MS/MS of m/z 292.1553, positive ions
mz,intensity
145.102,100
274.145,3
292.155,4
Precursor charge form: [M+H]+
Candidate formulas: C16H21NO4 (+3.3 ppm), C11H22ClN5O2 (+6.3 ppm), C11H21F4NO3 (+7.8 ppm), C13H25NO4S (-8.3 ppm); 18 CHNOPSFCl formulas within 10 ppm
Candidate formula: C16H21NO4
Formula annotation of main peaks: 145.102 C11H13+
How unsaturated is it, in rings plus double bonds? 7
Which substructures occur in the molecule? ester, amide, alcohol, methoxy, benzene ring
Identify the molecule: methyl (2S)-3-hydroxy-2-[(2-methyl-1,2,3,4-tetrahydronaphthalen-2-yl)formamido]propanoate
Canonical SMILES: C(=O)(NC(CO)C(=O)OC)C1(C)CCc2ccccc2C1
MS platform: Bruker timsTOF Pro 2
Collision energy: 20 eV
